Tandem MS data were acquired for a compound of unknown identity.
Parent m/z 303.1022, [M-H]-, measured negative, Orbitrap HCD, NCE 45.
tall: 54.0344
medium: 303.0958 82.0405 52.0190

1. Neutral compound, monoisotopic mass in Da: 304.1091
2. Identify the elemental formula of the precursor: C15H16ClN4O-
3. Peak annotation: 82.0405 C3H4N3-
4. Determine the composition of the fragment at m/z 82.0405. C3H4N3-
5. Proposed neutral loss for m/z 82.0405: C12H12ClNO
6. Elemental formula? C15H17ClN4O
7. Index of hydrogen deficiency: 9
8. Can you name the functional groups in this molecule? amide; benzene ring; aryl chloride
9. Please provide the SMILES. Cn1nncc1C(=O)NC(c1ccc(Cl)cc1)C1CCC1
